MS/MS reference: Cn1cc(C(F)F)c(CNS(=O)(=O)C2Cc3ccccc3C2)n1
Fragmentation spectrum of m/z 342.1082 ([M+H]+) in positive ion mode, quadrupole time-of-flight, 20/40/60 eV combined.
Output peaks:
>30%: 145.0577 117.0705
5-30%: 142.0781 122.0720 115.0549 91.0553
<5%: 342.1083 322.1027 302.0959 261.1202 241.1144 238.1340 221.1080
Collision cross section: 175.6
